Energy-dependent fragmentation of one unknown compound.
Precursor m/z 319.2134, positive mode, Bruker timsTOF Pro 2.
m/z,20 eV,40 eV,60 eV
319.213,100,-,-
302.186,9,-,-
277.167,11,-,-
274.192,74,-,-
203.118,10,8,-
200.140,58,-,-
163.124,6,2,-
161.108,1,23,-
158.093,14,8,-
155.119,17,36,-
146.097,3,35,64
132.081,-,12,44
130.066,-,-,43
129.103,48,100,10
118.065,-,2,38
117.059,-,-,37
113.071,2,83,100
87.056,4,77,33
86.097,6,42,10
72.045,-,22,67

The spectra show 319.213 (C17H27N4O2+) as the strongest signal at low energy, with 113.071 (C5H9N2O+) taking its place at high energy.
1. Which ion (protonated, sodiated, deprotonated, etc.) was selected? [M+H]+
2. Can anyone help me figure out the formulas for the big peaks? 277.167 C14H21N4O2+, 274.192 C16H24N3O+, 203.118 C12H15N2O+, 200.140 C9H18N3O2+, 161.108 C10H13N2+, 158.093 C6H12N3O2+, 155.119 C8H15N2O+, 146.097 C10H12N+
3. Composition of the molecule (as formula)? C17H26N4O2
4. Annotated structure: CC(C)N(CC(N)=O)CC(=O)NCCN1CCc2ccccc21
